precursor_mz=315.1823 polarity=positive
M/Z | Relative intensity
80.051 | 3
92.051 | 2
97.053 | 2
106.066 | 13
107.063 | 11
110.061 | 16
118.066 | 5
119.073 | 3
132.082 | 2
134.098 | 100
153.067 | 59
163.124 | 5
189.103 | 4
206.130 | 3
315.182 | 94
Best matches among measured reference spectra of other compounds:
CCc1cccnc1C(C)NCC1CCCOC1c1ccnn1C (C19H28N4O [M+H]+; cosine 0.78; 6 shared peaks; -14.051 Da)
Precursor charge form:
[M+H]+
Candidate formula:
C17H22N4O2
Key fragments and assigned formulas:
153.067 C7H9N2O2+; 134.098 C9H12N+; 110.061 C6H8NO+
Which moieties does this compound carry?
urea; pyridine
Give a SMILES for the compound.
C1N(C(=O)NCCc2cc(C)no2)C(c2cccnc2)C1(C)C
Instrument:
Bruker timsTOF Pro 2
Collision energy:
stepped 20/40/60 eV
CCS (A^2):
170.1
